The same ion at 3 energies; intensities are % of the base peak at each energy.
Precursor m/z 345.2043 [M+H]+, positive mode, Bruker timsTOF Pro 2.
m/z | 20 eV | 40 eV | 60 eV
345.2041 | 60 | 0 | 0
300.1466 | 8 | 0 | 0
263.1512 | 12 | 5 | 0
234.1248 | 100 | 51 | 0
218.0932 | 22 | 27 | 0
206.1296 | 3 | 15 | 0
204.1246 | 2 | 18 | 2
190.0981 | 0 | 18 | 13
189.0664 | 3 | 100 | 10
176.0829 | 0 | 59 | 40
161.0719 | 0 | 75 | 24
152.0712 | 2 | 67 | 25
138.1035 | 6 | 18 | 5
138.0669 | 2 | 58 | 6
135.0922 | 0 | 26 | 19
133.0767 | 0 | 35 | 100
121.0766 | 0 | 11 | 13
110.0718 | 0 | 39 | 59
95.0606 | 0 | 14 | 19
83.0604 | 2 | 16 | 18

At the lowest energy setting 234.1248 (C12H16N3O2+) is the base peak; at the highest, 133.0767 (C8H9N2+) is.
Which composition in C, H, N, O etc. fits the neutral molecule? C17H24N6O2. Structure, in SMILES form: c1cnc(C2C(C(=O)N(C)c3ccn(C)n3)CCC(=O)N2CC)n1C.
